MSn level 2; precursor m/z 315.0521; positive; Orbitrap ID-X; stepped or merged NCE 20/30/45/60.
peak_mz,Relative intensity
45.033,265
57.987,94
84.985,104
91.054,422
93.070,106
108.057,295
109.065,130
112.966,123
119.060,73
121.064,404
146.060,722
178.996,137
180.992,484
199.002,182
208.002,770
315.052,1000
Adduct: [M+H]+. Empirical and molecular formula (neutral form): C12H9F3N4OS. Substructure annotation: benzene ring; trifluoromethyl. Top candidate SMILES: Cc1cccc(OCc2nn3c(C(F)(F)F)nnc3s2)c1.
